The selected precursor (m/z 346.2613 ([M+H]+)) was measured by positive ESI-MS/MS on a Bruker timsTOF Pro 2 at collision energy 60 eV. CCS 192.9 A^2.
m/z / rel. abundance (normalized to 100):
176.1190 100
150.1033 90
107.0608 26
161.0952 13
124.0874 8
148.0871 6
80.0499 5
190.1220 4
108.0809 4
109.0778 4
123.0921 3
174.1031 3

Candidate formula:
C19H31N5O
Annotated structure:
C1CN(c2ncc(C)c(C)n2)CCN1C(C)C(=O)N1CCCCCC1
